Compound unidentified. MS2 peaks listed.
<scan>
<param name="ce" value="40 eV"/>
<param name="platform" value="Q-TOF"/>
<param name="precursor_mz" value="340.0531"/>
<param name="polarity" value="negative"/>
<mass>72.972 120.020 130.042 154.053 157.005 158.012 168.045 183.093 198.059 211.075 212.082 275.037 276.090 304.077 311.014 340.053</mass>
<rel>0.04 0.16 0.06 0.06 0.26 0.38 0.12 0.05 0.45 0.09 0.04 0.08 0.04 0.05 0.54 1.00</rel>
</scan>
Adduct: [M-H]-
Neutral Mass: 341.0601
Precursor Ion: C14H15ClN3O3S-
Fragments: 311.014 C12H10ClN3O3S-; 275.037 C12H9N3O3S-; 198.059 C9H12NO2S-; 158.012 C5H5ClN3O-; 120.020 C5H2N3O-
Formula: C14H16ClN3O3S
Rdbe: 8
Smiles: CCCc1ccc(S(=O)(=O)Nc2cnn(C)c(=O)c2Cl)cc1
